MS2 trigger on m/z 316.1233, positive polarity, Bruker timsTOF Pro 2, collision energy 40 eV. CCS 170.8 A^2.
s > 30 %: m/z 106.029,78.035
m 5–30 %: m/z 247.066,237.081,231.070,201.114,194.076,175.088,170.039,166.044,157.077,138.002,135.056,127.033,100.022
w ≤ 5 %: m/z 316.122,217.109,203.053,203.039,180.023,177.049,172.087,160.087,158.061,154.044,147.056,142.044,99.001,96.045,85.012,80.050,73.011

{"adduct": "[M+H]+", "neutral_mass": "315.1154", "precursor_ion": "C15H18N5OS+", "formula": "C15H17N5OS", "rdbe": "10", "groups": "amide; aniline nitrogen; pyridine; pyrrolidine", "smiles": "O=C(c1ccccn1)N1CCC(Nc2nc(C3CC3)ns2)C1", "name": "3-cyclopropyl-N-[1-(pyridine-2-carbonyl)pyrrolidin-3-yl]-1,2,4-thiadiazol-5-amine"}
